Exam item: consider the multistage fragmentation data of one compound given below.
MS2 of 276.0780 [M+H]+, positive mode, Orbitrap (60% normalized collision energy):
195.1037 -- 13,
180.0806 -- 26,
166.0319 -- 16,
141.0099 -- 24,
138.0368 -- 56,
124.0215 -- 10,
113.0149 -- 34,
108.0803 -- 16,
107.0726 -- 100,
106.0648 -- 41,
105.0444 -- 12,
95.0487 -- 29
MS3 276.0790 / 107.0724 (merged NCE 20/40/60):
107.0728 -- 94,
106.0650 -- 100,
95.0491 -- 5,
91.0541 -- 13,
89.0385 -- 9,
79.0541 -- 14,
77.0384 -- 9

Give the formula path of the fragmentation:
C15H15ClNO2+, minus C8H6ClO2 gives C7H9N+
Write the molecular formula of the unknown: C15H14ClNO2. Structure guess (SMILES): Cc1ccccc1NC(C(=O)O)c1ccc(Cl)cc1. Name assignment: (4-Chloro-phenyl)-o-tolylamino-acetic acid.
